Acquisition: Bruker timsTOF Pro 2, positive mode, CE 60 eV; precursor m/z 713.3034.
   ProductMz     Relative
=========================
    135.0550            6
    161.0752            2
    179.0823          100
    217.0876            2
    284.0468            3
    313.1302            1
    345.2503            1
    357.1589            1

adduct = [2M+H]+
formula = C18H20N4O4
smiles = COc1ccc2c(c1)N(C(=O)c1n[nH]c3c1CC(C)OC3C)CC(=O)N2
